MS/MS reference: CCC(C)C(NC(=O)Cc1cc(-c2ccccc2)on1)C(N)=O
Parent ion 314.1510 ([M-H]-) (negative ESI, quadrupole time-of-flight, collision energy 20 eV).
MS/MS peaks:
119.051 / 23 | 144.046 / 89
146.061 / 61 | 153.068 / 49
155.083 / 40 | 158.061 / 36
160.077 / 35 | 167.083 / 95
170.061 / 108 | 193.099 / 30
194.094 / 98 | 200.059 / 157
201.067 / 43 | 253.135 / 37
257.129 / 77 | 271.145 / 116
297.124 / 37 | 314.152 / 999
